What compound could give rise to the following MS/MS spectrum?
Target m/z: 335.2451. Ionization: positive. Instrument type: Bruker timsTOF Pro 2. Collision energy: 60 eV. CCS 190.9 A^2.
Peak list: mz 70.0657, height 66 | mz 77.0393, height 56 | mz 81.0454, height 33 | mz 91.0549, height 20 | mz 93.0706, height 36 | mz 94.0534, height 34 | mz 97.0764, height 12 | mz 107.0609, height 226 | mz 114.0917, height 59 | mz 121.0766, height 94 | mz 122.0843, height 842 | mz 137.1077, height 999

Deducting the [M+H]+ adduct from the precursor gives 335.2451 - 1.0073 = 334.2378 Da.
12 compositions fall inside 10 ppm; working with C18H30N4O2 (+2.8 ppm; RDBE 6).
Fragments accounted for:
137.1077 C8H13N2+, loss of C10H18N2O2
122.0843 C7H10N2+, loss of C11H21N2O2
121.0766 C7H9N2+, loss of C11H22N2O2
114.0917 C6H12NO+, loss of C12H19N3O
107.0609 C6H7N2+, loss of C12H24N2O2
94.0534 C5H6N2+, loss of C13H25N2O2
93.0706 C7H9+, loss of C11H22N4O2
77.0393 C6H5+, loss of C12H26N4O2
70.0657 C4H8N+, loss of C14H23N3O2; pyrrolinium (proline/pyrrolidine immonium)
Compound: CN(Cc1cc(C(C)(C)C)[nH]n1)C1CCN(C2CCOCC2)C1=O; Formula: C18H30N4O2
